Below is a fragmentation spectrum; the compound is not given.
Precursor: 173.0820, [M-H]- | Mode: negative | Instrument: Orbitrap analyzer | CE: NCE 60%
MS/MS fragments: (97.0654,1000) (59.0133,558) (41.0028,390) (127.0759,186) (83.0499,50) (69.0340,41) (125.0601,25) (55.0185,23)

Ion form [M-H]-; neutral M computed as 173.0820 + 1.0073 = 174.0893.
We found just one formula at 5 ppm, C8H14O4, with +0.4 ppm error and RDBE 2.
The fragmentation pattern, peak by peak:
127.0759 C7H11O2-, loss of formic acid (or H2O + CO) (CH2O2)
97.0654 C6H9O-, loss of C2H4O3
83.0499 C5H7O-, loss of C3H6O3
59.0133 C2H3O2-, loss of C6H10O2; acetate or sugar cross-ring ion
41.0028 C2HO-, loss of C6H12O3
Substructure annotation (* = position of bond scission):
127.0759 *C(C)(O)C1CCOCC1
83.0499 *C1CCOCC1
Note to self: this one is CC(O)(C(=O)O)C1CCOCC1, C8H14O4.
